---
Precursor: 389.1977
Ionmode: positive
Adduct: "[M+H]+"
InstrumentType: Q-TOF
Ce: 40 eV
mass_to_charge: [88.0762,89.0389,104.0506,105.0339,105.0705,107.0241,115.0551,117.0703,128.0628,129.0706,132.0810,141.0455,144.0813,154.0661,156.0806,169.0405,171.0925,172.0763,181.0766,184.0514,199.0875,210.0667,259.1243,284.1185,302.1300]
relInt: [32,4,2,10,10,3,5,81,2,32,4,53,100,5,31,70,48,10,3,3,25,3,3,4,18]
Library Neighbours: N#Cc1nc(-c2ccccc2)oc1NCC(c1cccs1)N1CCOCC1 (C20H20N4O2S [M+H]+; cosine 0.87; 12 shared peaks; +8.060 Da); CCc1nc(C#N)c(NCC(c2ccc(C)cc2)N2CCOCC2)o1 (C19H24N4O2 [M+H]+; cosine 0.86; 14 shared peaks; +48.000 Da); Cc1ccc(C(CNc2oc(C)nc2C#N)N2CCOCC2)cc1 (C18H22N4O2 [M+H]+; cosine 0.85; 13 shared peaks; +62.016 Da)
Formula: C23H24N4O2
Smiles: Cc1ccc(C(CNc2oc(-c3ccccc3)nc2C#N)N2CCOCC2)cc1
